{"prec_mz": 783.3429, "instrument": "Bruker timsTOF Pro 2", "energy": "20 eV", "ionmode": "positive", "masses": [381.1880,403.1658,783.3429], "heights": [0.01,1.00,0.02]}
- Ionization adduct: [2M+Na]+
- Which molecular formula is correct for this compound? C19H28N2O4S
